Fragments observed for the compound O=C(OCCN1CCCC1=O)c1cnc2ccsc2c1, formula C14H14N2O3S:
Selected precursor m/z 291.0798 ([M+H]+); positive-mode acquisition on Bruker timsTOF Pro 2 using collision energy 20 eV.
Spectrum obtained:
strong (>30%): 112.076 180.012
medium (5-30%): 162.002 291.080
weak (<5%): 182.010
CCS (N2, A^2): 164.3
